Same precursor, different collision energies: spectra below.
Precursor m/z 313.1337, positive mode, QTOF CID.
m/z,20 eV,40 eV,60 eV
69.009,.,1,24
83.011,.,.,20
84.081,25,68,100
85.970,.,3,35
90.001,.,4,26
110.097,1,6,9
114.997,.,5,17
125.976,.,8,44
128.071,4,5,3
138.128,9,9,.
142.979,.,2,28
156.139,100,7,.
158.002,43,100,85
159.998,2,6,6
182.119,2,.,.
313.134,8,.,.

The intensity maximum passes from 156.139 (C9H18NO+) at low energy to 84.081 (C5H10N+) at high energy.
Which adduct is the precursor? [M+H]+
Which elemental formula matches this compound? C13H20N4O3S
Identify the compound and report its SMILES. COc1nnc(NC(=O)N2CCC(OC3CCC3)CC2)s1
